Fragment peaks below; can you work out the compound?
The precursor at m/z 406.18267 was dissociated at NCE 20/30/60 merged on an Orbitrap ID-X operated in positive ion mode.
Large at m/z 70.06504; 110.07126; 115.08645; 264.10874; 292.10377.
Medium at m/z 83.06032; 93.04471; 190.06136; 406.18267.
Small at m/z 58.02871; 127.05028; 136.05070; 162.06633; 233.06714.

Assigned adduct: [M+H]+. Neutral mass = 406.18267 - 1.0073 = 405.1754 Da.
Neutral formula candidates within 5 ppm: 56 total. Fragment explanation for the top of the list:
C15H25F2N7O2S -1.1 ppm, 100%
C17H23N7O5 -1.7 ppm, 100%
C16H29FN5O2PS -2.4 ppm, 100%
Candidate C17H23N7O5 preferred (-1.7 ppm, RDBE 10); candidates such as C15H25F2N7O2S achieve the same coverage only with more heteroatom kinds.
Observed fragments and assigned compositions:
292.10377 C12H14N5O4+, loss of C5H10N2O
264.10874 C11H14N5O3+, loss of C6H10N2O2
233.06714 C10H9N4O3+, loss of C7H15N3O2
190.06136 C9H8N3O2+, loss of C8H16N4O3
115.08645 C5H11N2O+, loss of C12H13N5O4
110.07126 C5H8N3+, loss of C12H16N4O5; histidine immonium
93.04471 C5H5N2+, loss of C12H19N5O5
83.06032 C4H7N2+, loss of C13H17N5O5
70.06504 C4H8N+, loss of C13H16N6O5; pyrrolinium (proline/pyrrolidine immonium)
Interpreted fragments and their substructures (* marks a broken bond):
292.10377 *C(=O)C(Cc1cnc[nH]1)NC(=O)C1CC(=O)N(C)C(=O)N1
264.10874 *C(Cc1cnc[nH]1)NC(=O)C1CC(=O)N(C)C(=O)N1
115.08645 *N1CCCC1C(N)=O
110.07126 *NC(*)Cc1cnc[nH]1
The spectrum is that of Taltirelin, C17H23N7O5, SMILES N1(C)C(=O)CC(C(=O)NC(Cc2cnc[nH]2)C(=O)N2CCCC2C(N)=O)NC1=O.
